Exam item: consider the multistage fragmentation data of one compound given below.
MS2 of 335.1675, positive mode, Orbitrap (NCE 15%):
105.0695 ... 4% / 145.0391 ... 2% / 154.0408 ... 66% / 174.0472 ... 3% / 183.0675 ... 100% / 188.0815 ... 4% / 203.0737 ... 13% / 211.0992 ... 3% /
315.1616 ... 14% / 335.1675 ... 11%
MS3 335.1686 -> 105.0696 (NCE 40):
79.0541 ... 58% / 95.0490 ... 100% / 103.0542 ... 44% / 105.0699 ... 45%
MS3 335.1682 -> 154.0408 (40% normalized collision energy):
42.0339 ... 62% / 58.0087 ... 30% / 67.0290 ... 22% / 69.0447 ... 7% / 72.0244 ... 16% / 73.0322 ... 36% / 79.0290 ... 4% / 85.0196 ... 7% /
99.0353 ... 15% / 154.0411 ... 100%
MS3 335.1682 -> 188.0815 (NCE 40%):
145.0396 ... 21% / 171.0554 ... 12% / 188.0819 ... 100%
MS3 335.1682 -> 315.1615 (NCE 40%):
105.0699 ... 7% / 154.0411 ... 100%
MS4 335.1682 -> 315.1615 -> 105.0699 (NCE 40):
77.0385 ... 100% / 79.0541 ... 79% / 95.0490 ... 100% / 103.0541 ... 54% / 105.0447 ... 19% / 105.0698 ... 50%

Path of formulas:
C17H21F2N4O+ -(C11H16FN)-> C6H5FN3O+
C17H21F2N4O+ -(C7H11F2N)-> C10H10N3O+
C17H21F2N4O+ -(FH)-> C17H20FN4O+
{"adduct": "[M+H]+", "formula": "C17H20F2N4O", "smiles": "Cn1ncc(NC(=O)N2CC(C)(C)C2c2ccccc2)c1C(F)F"}
